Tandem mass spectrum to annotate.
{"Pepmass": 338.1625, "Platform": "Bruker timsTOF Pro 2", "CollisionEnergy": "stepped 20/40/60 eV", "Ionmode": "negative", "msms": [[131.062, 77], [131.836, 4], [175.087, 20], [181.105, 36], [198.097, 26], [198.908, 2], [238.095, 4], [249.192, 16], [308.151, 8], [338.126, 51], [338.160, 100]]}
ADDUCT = [M-H]-
FORMULA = C18H21N5O2
SMILES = Cc1nn(C)cc1C1OCCC1NC(=O)Cc1ccc2cn[nH]c2c1
NAME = N-[(2R,3S)-2-(1,3-dimethyl-1H-pyrazol-4-yl)oxolan-3-yl]-2-(1H-indazol-6-yl)acetamide
